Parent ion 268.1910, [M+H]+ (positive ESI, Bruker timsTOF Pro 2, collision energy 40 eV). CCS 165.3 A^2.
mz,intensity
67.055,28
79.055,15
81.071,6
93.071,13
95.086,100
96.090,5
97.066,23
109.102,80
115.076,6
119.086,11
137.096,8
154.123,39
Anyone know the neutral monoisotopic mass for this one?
267.1834
Give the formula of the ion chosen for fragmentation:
C15H26NO3+
For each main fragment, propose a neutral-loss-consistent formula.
154.123 C9H16NO+; 109.102 C8H13+; 95.086 C7H11+
The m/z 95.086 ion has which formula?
C7H11+
Q: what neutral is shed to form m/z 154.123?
C6H10O2
Elemental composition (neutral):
C15H25NO3
What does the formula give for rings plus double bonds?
4
Which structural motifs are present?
amide, alcohol
What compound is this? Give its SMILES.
O=C(CC1CC2CCC1C2)NC1(CO)CCOCC1
